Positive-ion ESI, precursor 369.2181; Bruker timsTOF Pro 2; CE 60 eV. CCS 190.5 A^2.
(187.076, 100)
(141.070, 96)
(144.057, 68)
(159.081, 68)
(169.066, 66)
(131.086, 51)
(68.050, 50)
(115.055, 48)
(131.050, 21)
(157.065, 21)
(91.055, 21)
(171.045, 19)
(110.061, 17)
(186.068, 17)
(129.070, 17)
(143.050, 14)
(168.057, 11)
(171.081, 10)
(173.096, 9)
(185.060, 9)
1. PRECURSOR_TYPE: [M+H]+
2. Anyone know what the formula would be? C22H28N2O3
3. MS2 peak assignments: 187.076 C12H11O2+, 169.066 C12H9O+, 159.081 C11H11O+, 144.057 C10H8O+, 141.070 C11H9+, 131.086 C10H11+, 115.055 C9H7+, 68.050 C4H6N+
4. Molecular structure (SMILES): Cc1noc(C)c1CN(C)C(=O)C1CC12CCOc1ccc(C(C)C)cc12
